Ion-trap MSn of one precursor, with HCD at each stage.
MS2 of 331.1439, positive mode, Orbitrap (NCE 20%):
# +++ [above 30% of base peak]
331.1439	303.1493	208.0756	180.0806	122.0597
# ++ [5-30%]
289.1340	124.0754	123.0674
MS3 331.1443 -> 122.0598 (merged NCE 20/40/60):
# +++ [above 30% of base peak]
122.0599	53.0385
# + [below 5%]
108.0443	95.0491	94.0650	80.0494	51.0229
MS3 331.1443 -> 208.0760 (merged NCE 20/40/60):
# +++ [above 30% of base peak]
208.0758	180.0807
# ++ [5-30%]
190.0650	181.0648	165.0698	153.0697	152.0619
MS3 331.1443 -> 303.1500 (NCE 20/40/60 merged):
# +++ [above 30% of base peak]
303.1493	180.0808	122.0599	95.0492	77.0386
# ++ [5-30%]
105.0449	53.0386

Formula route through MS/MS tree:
C21H19N2O2+ -(C14H11NO)-> C7H8NO+
C21H19N2O2+ -(C7H9NO)-> C14H10NO+
C21H19N2O2+ -(CO)-> C20H19N2O+
{"adduct": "[M+H-H2O]+", "formula": "C21H20N2O3", "smiles": "CC(=NNC(=O)C(O)(c1ccccc1)c1ccccc1)c1ccc(C)o1"}
